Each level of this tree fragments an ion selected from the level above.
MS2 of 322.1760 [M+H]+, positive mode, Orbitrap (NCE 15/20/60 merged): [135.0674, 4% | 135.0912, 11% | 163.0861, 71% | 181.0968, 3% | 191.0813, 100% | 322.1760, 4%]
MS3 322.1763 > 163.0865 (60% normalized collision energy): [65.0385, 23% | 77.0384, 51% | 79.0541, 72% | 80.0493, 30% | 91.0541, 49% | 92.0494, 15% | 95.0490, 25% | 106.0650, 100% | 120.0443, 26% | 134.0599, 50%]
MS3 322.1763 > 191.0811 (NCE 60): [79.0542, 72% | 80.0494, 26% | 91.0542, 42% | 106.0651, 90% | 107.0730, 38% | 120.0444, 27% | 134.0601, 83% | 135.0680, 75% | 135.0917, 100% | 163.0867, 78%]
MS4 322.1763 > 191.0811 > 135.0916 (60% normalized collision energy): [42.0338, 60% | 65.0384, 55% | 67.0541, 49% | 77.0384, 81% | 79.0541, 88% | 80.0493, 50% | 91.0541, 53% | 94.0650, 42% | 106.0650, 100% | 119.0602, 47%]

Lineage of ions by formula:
C16H24N3O4+ -(C7H13NO3)-> C9H11N2O+
C16H24N3O4+ -(C6H13NO2)-> C10H11N2O2+ -(C2O2)-> C8H11N2+
Give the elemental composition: C16H23N3O4. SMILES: C1CCc2nn(CC(=O)NC(CC(C)C)C(=O)O)c(=O)cc2C1.
